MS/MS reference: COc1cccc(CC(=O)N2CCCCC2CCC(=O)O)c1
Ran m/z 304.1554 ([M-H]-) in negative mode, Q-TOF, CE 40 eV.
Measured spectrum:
peaks = [(110.0971, 13), (138.0923, 13), (156.1028, 100)]
CCS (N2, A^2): 248.4
